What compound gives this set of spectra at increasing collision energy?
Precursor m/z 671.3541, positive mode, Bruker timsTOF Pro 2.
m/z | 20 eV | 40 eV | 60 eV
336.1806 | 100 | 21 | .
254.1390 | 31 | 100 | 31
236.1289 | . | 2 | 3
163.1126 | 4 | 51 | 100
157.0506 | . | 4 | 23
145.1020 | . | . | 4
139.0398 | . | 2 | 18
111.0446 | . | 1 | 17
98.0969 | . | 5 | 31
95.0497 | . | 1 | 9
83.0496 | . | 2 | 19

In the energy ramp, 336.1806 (C18H26NO5+) starts as the base peak and 163.1126 (C11H15O+) ends as it.
Question: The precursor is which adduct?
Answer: [2M+H]+
Question: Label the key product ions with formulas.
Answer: 336.1806 C18H26NO5+, 254.1390 C13H20NO4+, 163.1126 C11H15O+, 157.0506 C7H9O4+, 139.0398 C7H7O3+, 111.0446 C6H7O2+, 98.0969 C6H12N+, 83.0496 C5H7O+
Question: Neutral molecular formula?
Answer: C18H25NO5
Question: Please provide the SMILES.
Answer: Cc1ccc(C2CC(C)CCN2C(=O)C2=CC(O)C(O)C(O)C2)o1
Question: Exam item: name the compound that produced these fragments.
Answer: (1R,2S,3R)-5-[4-methyl-2-(5-methylfuran-2-yl)piperidine-1-carbonyl]cyclohex-4-ene-1,2,3-triol
